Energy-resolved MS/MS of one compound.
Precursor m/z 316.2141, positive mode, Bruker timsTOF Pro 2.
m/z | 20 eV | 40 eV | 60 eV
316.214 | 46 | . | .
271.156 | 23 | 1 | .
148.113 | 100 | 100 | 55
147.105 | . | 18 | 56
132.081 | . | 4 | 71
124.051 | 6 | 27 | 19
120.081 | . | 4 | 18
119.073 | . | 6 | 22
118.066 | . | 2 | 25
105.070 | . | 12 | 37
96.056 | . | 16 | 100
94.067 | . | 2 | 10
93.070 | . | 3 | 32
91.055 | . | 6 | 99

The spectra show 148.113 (C10H14N+) as the strongest signal at low energy, with 96.056 (C4H6N3+) taking its place at high energy.
1. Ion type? [M+H]+
2. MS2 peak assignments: 271.156 C15H19N4O+, 148.113 C10H14N+, 147.105 C10H13N+, 132.081 C9H10N+, 124.051 C5H6N3O+, 120.081 C8H10N+, 119.073 C8H9N+, 118.066 C8H8N+
3. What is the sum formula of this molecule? C17H25N5O
4. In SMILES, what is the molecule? c1(CN(C)C)ccc(CN(CC)C(=O)CCc2nnc[nH]2)cc1
